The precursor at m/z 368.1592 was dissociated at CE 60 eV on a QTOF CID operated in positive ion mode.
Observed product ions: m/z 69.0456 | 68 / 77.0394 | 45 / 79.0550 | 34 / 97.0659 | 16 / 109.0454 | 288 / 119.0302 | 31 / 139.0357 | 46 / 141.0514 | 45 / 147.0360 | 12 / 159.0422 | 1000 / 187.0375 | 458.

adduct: [M+H]+
precursor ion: C18H21F3N3O2+
formula: C18H20F3N3O2
rdbe: 9
groups: amide, alcohol, benzene ring, imidazole, trifluoromethyl
name: rac-N-[(1R,2R)-2-hydroxy-4-[(1H-imidazol-1-yl)methyl]cyclopentyl]-2-methyl-4-(trifluoromethyl)benzamide
smiles: Cc1cc(C(F)(F)F)ccc1C(=O)NC1CC(Cn2ccnc2)CC1O
